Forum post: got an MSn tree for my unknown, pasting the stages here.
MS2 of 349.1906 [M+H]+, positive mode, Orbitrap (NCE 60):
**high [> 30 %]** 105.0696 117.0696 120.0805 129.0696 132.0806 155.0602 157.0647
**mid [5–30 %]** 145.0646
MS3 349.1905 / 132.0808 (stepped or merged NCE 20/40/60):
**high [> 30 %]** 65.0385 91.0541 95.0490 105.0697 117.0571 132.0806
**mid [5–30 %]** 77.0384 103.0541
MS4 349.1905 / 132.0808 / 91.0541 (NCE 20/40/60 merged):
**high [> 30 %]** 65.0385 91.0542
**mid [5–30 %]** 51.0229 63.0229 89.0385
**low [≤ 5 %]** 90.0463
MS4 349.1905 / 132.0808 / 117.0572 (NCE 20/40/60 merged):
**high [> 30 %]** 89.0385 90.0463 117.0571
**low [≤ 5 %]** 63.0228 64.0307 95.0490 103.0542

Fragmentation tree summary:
C22H25N2O2+, minus C13H15NO2 gives C9H10N+, minus C2H3N gives C7H7+
C22H25N2O2+, minus C13H15NO2 gives C9H10N+, minus CH3 gives C8H7N+
Question: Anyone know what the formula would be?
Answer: C22H24N2O2
Question: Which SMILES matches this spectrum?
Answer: CN(C)C(CNC(=O)COc1ccc2ccccc2c1)c1ccccc1
